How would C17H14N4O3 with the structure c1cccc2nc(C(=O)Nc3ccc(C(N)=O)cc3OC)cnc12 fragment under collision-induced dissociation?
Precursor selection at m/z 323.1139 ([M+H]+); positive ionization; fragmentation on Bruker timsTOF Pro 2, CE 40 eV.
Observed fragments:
DOMINANT [> 30 %]: [129.045 [C8H5N2+]]
INTERMEDIATE [5–30 %]: [102.035 [C7H4N+], 143.061, 150.055 [C8H8NO2+]]
MINOR [≤ 5 %]: [147.056 [C8H7N2O+], 262.099 [C16H12N3O+]]
Ion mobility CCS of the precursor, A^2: 179.8
